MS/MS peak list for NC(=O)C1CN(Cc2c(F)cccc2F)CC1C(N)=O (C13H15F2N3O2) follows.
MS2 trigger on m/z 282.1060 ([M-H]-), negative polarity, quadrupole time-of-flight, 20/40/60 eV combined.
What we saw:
mass:91.0292 ab:6
mass:93.0142 ab:43
mass:109.0404 ab:29
mass:110.0234 ab:7
mass:135.0091 ab:9
mass:145.0065 ab:15
mass:148.0543 ab:5
mass:173.0478 ab:7
mass:173.0535 ab:25
mass:225.0638 ab:5
mass:226.0370 ab:9
mass:226.0417 ab:9
mass:244.0909 ab:31
mass:245.0713 ab:6
mass:262.0980 ab:72
mass:282.1019 ab:100
CCS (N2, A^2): 164.4
